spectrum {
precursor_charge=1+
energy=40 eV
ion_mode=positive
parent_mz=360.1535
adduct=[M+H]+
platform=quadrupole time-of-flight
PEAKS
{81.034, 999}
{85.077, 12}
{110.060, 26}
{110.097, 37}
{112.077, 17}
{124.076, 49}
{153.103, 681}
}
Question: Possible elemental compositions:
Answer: C16H20F3N3O3 (+1.5 ppm), C14H22F5N3S (+2.1 ppm), C18H27ClFNOS (-6.6 ppm); 72 CHNOPSFCl formulas within 10 ppm
Question: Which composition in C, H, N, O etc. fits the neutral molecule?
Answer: C16H20F3N3O3
Question: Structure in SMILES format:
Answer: O=C1NCC2C1CCCN2CC(=O)N(Cc1ccco1)CC(F)(F)F
